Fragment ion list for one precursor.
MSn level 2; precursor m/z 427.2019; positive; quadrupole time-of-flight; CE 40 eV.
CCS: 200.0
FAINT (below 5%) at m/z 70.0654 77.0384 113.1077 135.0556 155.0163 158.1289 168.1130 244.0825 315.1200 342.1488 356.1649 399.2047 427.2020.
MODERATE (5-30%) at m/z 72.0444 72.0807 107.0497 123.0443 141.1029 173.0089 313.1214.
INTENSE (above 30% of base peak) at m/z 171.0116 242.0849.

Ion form [M+H]+; neutral M computed as 427.2019 - 1.0073 = 426.1946.
How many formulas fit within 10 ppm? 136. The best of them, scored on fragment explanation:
C18H28FN6O3P +0.4 ppm, 92%
C12H30N10O3S2 +0.6 ppm, 94%
C17H35N2O6PS -1.7 ppm, 92%
C19H30N4O5S +2.2 ppm, 97%
C17H32F2N4O2S2 +2.7 ppm, 95%
Final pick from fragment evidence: C19H30N4O5S, at +2.2 ppm, RDBE 7.
Given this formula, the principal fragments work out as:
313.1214 C14H21N2O4S+, loss of C5H10N2O
242.0849 C11H16NO3S+, loss of C8H15N3O2
171.0116 C7H7O3S+, loss of C12H24N4O2
141.1029 C7H13N2O+, loss of C12H18N2O4S
72.0807 C4H10N+, loss of C15H21N3O5S; valine immonium
Identified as (2S)-2-(4-methoxybenzenesulfonamido)-3-methyl-N-[2-(4-methyl-3-oxopiperazin-1-yl)ethyl]butanamide (C19H30N4O5S); SMILES: COc1ccc(S(=O)(=O)NC(C(=O)NCCN2CCN(C)C(=O)C2)C(C)C)cc1
